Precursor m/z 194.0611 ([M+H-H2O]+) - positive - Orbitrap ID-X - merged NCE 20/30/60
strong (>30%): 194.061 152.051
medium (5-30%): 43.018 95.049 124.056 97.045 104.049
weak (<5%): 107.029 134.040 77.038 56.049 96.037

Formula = C10H10FNO3
Name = 3-fluoro-2-(N-methylacetamido)benzoic acid
Smiles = CC(=O)N(C)c1c(F)cccc1C(=O)O
